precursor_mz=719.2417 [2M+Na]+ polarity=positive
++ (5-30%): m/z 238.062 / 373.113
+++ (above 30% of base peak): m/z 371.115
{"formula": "C16H20N4O3S", "fragments": "371.115 C16H20N4NaO3S+", "name": "N-{2-[(5-tert-butyl-1H-1,2,4-triazol-3-yl)sulfanyl]acetyl}-4-methoxybenzamide", "smiles": "COc1ccc(C(=O)NC(=O)CSc2n[nH]c(C(C)(C)C)n2)cc1", "instrument": "Bruker timsTOF Pro 2", "collision_energy": "40 eV", "ccs": "283.3"}
